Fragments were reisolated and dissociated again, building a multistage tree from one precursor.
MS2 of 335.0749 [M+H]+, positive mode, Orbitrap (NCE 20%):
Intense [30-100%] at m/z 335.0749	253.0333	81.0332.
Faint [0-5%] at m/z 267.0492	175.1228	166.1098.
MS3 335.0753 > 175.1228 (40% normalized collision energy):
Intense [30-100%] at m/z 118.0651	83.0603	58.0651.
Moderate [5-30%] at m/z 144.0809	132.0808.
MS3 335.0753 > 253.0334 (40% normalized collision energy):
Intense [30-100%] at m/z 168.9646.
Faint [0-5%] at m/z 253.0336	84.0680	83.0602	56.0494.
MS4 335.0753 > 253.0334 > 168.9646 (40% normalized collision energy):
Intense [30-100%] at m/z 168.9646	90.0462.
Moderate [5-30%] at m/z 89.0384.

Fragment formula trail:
C16H20BrN2O+ -(C5H5BrO)-> C11H15N2+
C16H20BrN2O+ -(C5H6O)-> C11H14BrN2+ -(C4H8N2)-> C7H6Br+
- What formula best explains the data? C16H19BrN2O
- Tentative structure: Brc1ccccc1CN1CCN(Cc2ccco2)CC1
